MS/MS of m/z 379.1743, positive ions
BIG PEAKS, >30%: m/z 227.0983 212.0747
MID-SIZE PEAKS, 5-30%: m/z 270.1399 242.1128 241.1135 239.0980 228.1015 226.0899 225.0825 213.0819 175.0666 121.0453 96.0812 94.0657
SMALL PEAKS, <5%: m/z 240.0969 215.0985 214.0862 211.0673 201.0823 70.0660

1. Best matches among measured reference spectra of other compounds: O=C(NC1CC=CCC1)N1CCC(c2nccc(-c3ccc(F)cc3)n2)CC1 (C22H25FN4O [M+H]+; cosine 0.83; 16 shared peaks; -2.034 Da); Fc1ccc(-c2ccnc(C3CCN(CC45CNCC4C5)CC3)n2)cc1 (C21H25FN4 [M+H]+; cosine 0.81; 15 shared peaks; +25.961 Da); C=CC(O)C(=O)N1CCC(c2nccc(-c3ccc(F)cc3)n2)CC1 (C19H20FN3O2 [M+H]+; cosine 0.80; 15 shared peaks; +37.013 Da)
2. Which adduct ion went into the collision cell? [M+H]+
3. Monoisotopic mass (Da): 378.1667
4. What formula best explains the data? C19H21F3N4O
5. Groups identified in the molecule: amide; tertiary amine; benzene ring; piperidine; pyrimidine; aryl fluoride
6. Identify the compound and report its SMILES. O=C(CN1CCC(c2nccc(-c3ccc(F)cc3)n2)CC1)NCC(F)F
7. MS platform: Bruker timsTOF Pro 2
8. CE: 60 eV
9. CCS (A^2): 192.0
